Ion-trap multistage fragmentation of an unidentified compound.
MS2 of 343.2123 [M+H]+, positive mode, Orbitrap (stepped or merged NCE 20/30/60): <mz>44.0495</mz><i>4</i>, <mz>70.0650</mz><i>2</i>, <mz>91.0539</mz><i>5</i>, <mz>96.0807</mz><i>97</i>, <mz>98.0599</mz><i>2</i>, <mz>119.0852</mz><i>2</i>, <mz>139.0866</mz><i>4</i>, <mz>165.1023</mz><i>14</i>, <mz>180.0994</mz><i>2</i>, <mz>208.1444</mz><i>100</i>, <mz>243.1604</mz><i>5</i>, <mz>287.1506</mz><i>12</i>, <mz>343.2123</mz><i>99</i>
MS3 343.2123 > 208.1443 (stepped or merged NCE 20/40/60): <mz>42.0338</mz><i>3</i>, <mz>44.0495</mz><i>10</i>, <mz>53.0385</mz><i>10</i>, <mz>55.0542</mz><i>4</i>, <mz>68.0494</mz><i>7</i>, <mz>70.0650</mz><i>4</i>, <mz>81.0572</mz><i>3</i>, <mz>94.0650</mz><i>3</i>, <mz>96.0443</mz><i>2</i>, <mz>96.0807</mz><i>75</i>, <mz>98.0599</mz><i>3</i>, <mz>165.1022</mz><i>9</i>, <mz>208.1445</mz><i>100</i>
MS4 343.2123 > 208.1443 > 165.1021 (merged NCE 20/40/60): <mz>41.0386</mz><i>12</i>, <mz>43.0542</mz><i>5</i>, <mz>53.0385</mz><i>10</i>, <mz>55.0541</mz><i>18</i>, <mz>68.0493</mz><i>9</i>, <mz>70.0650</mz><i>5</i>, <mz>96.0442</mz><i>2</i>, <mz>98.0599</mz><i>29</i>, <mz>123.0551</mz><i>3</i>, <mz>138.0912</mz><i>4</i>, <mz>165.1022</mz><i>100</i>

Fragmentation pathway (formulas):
C19H27N4O2+ -(C8H9NO)-> C11H18N3O+ -(C2H5N)-> C9H13N2O+
formula	C19H26N4O2
smiles	CC(C)c1nnc(C2CCN(CC(=O)NCc3ccccc3)CC2)o1
